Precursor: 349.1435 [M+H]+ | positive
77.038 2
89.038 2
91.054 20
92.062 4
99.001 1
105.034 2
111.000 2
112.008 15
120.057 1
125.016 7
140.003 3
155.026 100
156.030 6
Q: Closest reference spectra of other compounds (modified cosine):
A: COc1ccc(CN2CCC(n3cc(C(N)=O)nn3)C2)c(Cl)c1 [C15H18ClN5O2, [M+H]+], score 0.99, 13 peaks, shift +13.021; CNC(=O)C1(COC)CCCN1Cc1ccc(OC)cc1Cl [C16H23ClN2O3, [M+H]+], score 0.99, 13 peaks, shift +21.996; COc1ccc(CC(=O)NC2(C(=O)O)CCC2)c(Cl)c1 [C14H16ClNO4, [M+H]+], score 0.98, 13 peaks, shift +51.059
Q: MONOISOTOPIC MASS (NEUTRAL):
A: 348.1353
Q: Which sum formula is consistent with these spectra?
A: C17H21ClN4O2
Q: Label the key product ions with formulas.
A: 155.026 C8H8ClO+, 125.016 C7H6Cl+, 112.008 C6H5Cl+, 92.062 C7H8+, 91.054 C7H7+
Q: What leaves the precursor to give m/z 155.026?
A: C9H14N4O
Q: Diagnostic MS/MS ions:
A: 125.016 = chlorobenzyl; 91.054 = benzyl/tropylium; 77.038 = phenyl
Q: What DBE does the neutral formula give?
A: 9
Q: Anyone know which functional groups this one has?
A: methoxy, tertiary amine, benzene ring, piperazine, pyrimidine, aryl chloride
Q: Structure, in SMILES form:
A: COc1ccc(CN2CCN(c3nccc(OC)n3)CC2)c(Cl)c1
Q: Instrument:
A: Bruker timsTOF Pro 2
Q: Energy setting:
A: 60 eV
Q: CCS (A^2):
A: 184.2
